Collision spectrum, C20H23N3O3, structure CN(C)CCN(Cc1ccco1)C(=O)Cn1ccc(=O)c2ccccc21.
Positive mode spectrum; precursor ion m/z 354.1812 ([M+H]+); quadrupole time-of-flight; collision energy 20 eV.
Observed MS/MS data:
HIGH, 30-100%: 209.129 [C11H17N2O2+] 169.134 [C9H17N2O+] | MID, 5-30%: 354.182 [C20H24N3O3+] 186.056 [C11H8NO2+]
Collision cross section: 182.5
